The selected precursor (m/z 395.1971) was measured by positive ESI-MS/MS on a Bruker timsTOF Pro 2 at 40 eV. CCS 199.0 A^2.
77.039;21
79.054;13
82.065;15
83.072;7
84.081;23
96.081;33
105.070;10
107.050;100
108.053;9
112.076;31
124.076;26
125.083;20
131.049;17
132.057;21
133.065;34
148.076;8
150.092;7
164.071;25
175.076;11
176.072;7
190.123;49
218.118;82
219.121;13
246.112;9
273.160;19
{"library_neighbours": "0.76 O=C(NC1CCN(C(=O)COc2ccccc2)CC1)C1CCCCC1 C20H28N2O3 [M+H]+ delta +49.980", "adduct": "[M+H]+", "candidate_formulas": "C23H26N2O4 (+1.4 ppm), C16H31N2O7P (+7.4 ppm), C20H27F5O2 (-8.4 ppm); 89 CHNOPSFCl formulas within 10 ppm", "formula": "C23H26N2O4", "rdbe": "12", "smiles": "O=C(NC1COc2ccccc2C1)C1CCN(C(=O)COc2ccccc2)CC1"}
